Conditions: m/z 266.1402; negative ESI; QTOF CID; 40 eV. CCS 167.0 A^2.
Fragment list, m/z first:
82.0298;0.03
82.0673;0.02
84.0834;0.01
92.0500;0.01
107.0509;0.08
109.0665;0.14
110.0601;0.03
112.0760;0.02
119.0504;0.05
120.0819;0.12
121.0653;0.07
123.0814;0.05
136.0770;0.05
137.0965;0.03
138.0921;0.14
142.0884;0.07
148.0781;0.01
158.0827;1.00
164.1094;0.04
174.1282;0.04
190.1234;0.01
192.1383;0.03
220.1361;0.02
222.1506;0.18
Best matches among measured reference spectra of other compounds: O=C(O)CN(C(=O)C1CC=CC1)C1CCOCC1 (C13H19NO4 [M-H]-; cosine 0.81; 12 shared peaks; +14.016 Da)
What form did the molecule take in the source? [M-H]-
Monoisotopic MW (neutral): 267.1471
Formula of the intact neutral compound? C14H21NO4
Any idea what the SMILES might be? O=C(O)CN(C(=O)C1CC=CCC1)C1CCOCC1
